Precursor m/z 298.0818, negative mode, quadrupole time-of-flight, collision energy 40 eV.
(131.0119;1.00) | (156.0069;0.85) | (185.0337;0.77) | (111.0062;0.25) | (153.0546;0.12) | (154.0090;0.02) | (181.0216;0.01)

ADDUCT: [M-H]-
CANDIDATE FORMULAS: C13H12F3N3O2 (+3.1 ppm), C11H23ClNO2PS (+5.1 ppm), C8H13ClF3N7 (+5.9 ppm), C10H13N5O6 (+8.3 ppm); 39 CHNOPSFCl formulas within 10 ppm
FORMULA: C13H12F3N3O2
FRAGMENTS: 131.0119 C6H2F3-
GROUPS: benzene ring, aryl fluoride
SMILES: Fc1cc(CNc2nnc(C3CCCO3)o2)cc(F)c1F
